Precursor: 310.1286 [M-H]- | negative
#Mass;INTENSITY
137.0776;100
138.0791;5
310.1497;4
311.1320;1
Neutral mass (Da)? 311.1355
What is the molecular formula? C16H22FNO2S
Identify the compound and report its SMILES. CC(C)(C(=O)NCC1(O)CCSCC1)c1cccc(F)c1
Annotated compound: 2-(3-fluorophenyl)-N-[(4-hydroxythian-4-yl)methyl]-2-methylpropanamide
Instrument: Bruker timsTOF Pro 2
Energy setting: 40 eV
CCS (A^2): 174.0
